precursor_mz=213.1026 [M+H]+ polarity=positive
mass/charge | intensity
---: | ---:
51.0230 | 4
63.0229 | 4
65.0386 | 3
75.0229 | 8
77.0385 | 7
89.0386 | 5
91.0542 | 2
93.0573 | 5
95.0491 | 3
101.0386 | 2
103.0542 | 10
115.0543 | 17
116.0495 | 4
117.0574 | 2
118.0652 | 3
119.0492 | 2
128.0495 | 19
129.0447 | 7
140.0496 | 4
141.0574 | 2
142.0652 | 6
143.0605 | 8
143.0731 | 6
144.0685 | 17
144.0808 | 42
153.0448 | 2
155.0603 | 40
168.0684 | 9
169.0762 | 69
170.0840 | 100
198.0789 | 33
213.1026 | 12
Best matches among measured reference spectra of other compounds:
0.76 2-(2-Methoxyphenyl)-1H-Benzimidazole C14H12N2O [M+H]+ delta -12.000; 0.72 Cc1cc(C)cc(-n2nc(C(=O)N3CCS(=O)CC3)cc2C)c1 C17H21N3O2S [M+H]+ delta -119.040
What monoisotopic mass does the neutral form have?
212.0950
Identify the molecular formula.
C13H12N2O
What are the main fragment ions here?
170.0840 C11H10N2+, 169.0762 C11H9N2+, 155.0603 C10H7N2+
Diagnostic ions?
77.0385 = phenyl
So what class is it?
Alkaloids and derivatives > Harmala alkaloids
How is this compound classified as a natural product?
Alkaloids > Tryptophan alkaloids
Proposed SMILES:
COc1ccc2c(c1)[nH]c1c(C)nccc12
Identity:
Harmine
Source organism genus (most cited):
Peganum
Instrument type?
Orbitrap ID-X, MSn scans merged into one pseudo-MS2
Collision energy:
stepped or merged NCE 20/40/45/60
